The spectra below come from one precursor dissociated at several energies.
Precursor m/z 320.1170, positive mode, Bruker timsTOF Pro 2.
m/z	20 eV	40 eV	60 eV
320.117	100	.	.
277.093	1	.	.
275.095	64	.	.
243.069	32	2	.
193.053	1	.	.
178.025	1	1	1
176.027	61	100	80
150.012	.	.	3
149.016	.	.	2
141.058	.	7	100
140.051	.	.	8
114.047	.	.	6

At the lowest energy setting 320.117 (C16H19ClN3O2+) is the base peak; at the highest, 141.058 (C10H7N+) is.
1. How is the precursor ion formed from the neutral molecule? [M+H]+
2. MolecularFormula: C16H18ClN3O2
3. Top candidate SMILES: COC1CC(C(N)=O)N(Cc2ccc(Cl)c3cccnc23)C1
4. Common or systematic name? (2S,4S)-1-[(5-chloroquinolin-8-yl)methyl]-4-methoxypyrrolidine-2-carboxamide
